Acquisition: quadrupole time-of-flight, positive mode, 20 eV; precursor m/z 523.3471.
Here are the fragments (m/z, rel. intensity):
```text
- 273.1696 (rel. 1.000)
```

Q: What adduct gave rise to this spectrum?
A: [2M+Na]+
Q: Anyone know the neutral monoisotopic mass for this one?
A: 250.1794
Q: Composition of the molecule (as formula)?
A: C13H22N4O
Q: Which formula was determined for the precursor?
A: C26H44N8NaO2+
Q: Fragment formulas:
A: 273.1696 C13H22N4NaO+
